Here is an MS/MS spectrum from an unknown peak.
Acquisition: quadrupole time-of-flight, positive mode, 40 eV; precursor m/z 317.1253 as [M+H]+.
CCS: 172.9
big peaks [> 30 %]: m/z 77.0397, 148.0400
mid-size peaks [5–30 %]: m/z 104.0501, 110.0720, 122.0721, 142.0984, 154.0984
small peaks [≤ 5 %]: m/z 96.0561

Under [M+H]+, neutral M equals 317.1253 - 1.0073 = 316.1180 Da.
Note: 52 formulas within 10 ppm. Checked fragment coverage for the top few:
C12H17FN4O5 -0.9 ppm, 100%
C13H21N2O5P -2.5 ppm, 100%
C15H16N4O4 +2.7 ppm, 100%
Tie-break: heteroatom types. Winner C15H16N4O4 (+2.7 ppm, RDBE 10); runner-up C12H17FN4O5 needs more element kinds.
Reading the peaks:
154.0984 C7H12N3O+, loss of C8H5NO3
148.0400 C8H6NO2+, loss of C7H11N3O2
142.0984 C6H12N3O+, loss of C9H5NO3
122.0721 C6H8N3+, loss of C9H9NO4
110.0720 C5H8N3+, loss of C10H9NO4
104.0501 C7H6N+, loss of C8H11N3O4
77.0397 C6H5+, loss of C9H12N4O4; phenyl
Interpreted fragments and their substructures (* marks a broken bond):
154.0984 *CCn1ccc(NC(=O)C*)n1
148.0400 *Cn1c(=O)oc2ccccc21
142.0984 *Nc1ccn(CCOC)n1
110.0720 *CCn1ccc(N*)n1
Best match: COCCn1ccc(NC(=O)Cn2c(=O)oc3ccccc32)n1 [C15H16N4O4]
